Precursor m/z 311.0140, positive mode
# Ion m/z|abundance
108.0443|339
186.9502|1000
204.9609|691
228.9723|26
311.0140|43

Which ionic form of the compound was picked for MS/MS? [M+H]+. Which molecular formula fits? C11H11BrN4O2. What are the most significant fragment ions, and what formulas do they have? 186.9502 C5H4BrN2O+; 108.0443 C6H6NO+. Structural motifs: amide; furan; pyrazole; aryl bromide. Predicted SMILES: Cc1ccc(C=NNC(=O)c2c(Br)cnn2C)o1. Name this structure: 4-bromo-1-methyl-N'-[(5-methyl-2-furyl)methylene]-1H-pyrazole-5-carbohydrazide. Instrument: Orbitrap ID-X. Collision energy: NCE 30.
